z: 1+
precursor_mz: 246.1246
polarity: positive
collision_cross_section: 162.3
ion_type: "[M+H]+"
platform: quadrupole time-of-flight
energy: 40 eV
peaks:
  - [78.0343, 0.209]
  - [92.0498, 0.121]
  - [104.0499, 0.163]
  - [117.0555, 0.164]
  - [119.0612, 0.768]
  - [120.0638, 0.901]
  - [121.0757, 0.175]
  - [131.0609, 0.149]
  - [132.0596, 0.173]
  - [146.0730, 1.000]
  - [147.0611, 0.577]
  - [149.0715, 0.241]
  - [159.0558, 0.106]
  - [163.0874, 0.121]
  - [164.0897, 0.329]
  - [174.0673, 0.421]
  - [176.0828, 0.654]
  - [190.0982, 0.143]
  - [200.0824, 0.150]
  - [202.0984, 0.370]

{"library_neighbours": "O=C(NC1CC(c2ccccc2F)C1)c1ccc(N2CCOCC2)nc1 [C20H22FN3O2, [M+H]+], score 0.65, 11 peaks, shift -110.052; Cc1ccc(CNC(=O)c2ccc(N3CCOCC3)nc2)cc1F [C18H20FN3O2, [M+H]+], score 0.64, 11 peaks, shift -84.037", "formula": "C13H15N3O2", "fragments": "202.0984 C11H12N3O+, 176.0828 C9H10N3O+, 174.0673 C9H8N3O+, 146.0730 C8H8N3+, 119.0612 C7H7N2+", "rdbe": "8", "smiles": "C#CCNC(=O)c1ccc(N2CCOCC2)nc1"}
